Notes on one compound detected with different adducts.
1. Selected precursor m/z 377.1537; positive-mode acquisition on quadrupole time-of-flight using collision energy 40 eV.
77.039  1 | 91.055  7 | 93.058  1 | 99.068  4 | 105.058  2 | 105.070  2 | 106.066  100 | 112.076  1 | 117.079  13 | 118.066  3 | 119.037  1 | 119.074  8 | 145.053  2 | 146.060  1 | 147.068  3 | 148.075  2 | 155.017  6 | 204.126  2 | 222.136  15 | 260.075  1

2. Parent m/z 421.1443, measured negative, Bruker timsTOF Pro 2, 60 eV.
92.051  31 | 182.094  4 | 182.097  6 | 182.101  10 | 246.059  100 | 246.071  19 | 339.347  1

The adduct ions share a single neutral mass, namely 376.1464 from 377.1537 as [M+H]+; 376.1461 from 421.1443 as [M+HCOO]-.
Q: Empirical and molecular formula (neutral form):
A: C19H24N2O4S
Q: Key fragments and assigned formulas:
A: from the [M+H]+ precursor, 222.136 C12H18N2O2+, 119.074 C8H9N+, 117.079 C5H11NO2+, 106.066 C7H8N+, 91.055 C7H7+
Q: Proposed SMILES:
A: Cc1ccc(S(=O)(=O)N(CCC(=O)NCC(C)O)c2ccccc2)cc1
Q: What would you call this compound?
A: N-(2-hydroxypropyl)-3-(N-phenyl-4-methylbenzenesulfonamido)propanamide
